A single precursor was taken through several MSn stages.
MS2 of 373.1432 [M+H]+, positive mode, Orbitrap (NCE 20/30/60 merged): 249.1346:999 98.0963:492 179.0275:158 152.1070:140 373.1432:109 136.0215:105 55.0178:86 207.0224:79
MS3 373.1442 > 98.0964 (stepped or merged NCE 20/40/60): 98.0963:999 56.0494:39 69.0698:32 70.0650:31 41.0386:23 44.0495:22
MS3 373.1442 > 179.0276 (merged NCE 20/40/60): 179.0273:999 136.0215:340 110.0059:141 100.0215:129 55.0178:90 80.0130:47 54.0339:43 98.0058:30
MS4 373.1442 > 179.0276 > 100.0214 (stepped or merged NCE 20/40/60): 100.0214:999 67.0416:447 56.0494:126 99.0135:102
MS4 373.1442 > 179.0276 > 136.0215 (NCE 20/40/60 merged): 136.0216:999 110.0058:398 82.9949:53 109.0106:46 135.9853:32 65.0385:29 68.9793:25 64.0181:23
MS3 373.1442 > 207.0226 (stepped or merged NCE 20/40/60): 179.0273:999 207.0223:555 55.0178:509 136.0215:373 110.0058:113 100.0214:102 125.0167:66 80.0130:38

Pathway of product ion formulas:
C17H21N6O2S+ -(C11H9N5O2S)-> C6H12N+
C17H21N6O2S+ -(C9H14N4O)-> C8H7N2OS+ -(CHNO)-> C7H6NS+
MolecularFormula: C17H20N6O2S. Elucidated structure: O=C(CCc1nc(-c2cccs2)no1)N1CCC(Cn2ccnn2)CC1.
